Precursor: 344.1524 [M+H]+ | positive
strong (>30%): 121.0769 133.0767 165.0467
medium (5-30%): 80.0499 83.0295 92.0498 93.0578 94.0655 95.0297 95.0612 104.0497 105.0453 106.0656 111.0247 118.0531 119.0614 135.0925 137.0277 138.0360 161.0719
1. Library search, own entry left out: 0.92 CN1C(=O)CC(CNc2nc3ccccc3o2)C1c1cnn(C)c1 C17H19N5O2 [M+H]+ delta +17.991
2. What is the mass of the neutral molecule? 343.1445
3. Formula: C17H18FN5O2
4. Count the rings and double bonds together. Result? 11
5. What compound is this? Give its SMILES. CN1C(=O)CC(CNc2nc3cc(F)ccc3o2)C1c1cnn(C)c1
6. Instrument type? Bruker timsTOF Pro 2
7. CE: 60 eV
8. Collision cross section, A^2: 181.3
